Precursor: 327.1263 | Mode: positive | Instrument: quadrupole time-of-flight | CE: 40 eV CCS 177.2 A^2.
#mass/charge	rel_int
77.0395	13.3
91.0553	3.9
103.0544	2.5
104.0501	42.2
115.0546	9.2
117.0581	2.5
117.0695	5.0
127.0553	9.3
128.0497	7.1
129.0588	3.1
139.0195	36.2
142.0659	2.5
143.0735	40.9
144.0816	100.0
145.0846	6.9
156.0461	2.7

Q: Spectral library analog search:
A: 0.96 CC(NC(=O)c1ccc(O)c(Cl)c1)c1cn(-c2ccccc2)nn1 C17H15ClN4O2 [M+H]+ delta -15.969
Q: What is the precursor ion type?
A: [M+H]+
Q: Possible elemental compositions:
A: C14H16F2N4O3 (-0.1 ppm), C17H15FN4O2 (+3.4 ppm), C13H24Cl2N2O3 (+8.1 ppm); 54 CHNOPSFCl formulas within 10 ppm
Q: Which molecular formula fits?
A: C17H15FN4O2
Q: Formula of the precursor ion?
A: C17H16FN4O2+
Q: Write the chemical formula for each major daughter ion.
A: 139.0195 C7H4FO2+
Q: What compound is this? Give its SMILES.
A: Oc1ccc(C(=O)NC(C)c2cn(-c3ccccc3)nn2)c(F)c1
